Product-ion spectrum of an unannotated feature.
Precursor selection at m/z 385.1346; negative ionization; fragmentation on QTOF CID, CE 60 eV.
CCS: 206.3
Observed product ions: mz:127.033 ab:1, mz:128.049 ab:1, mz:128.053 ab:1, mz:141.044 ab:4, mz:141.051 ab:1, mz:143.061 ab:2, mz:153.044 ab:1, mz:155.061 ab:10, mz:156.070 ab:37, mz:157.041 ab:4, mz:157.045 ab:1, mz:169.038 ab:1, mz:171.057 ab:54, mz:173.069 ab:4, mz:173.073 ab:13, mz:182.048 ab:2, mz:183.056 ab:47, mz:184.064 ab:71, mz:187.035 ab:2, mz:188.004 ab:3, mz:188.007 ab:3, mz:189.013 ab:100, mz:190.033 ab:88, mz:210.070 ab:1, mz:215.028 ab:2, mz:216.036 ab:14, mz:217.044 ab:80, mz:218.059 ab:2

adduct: [M-H]-
neutral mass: 386.1413
precursor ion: C19H21N4O3S-
fragments: 217.044 C11H9N2OS-, 216.036 C11H8N2OS-
formula: C19H22N4O3S
rdbe: 11
groups: lactam; urea; benzene ring; thiazole
smiles: CC(NC(=O)Nc1nc(-c2ccc3c(c2)CCC(=O)N3)cs1)C1CCOC1
name: 3-[4-(2-oxo-1,2,3,4-tetrahydroquinolin-6-yl)-1,3-thiazol-2-yl]-1-[1-(oxolan-3-yl)ethyl]urea
